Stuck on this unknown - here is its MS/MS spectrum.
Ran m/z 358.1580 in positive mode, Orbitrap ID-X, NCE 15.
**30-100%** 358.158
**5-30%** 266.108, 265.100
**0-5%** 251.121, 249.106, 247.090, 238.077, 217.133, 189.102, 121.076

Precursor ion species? [M+H]+. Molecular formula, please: C19H23N3O2S. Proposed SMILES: C1CS(=O)(=Nc2ccccc2)CCC12CN(c1ccccn1)CCO2.
